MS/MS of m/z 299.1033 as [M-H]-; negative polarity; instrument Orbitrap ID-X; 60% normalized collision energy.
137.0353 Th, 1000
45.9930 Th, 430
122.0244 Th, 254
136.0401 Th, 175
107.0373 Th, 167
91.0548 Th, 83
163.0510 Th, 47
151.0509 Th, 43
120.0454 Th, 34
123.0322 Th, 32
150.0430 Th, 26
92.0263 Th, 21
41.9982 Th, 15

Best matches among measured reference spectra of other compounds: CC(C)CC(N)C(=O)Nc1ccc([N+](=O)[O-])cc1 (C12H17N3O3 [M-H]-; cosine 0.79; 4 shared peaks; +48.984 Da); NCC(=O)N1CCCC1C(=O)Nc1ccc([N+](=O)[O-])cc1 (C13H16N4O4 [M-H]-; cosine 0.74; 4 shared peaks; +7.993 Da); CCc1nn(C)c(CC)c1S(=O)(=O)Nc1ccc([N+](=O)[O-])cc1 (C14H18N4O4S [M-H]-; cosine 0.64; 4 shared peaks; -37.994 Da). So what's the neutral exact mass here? 300.1110. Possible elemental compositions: C16H16N2O4 (-1.4 ppm), C11H16F4N2O3 (+2.9 ppm), C16H22ClFS (-3.0 ppm), C17H17FN2S (+3.1 ppm); 20 CHNOPSFCl formulas within 5 ppm. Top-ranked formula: C16H16N2O4. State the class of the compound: Benzene and substituted derivatives / Benzoic acids and derivatives. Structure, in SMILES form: O=C(O)c1cc([N+](=O)[O-])ccc1NCCCc1ccccc1. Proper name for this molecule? NPPB.
